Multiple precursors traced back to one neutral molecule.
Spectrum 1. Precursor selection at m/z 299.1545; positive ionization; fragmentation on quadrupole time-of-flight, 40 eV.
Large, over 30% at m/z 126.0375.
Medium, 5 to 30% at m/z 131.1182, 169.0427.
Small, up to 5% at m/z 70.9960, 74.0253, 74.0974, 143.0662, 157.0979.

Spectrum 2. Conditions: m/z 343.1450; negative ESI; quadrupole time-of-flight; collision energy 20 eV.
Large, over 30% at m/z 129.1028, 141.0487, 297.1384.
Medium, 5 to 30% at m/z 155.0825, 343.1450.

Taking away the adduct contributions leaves 298.1472 from 299.1545 as [M+H]+, 298.1468 from 343.1450 as [M+HCOO]-.
Formula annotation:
C13H22N4O2S
Exercise: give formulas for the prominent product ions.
from the [M+H]+ precursor, 169.0427 C7H9N2OS+; 131.1182 C6H15N2O+; 126.0375 C6H8NS+
Canonical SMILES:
CCc1nc(CNC(=O)NCC(=O)NCC(C)C)cs1
Annotated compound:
2-({[(2-ethyl-1,3-thiazol-4-yl)methyl]carbamoyl}amino)-N-(2-methylpropyl)acetamide
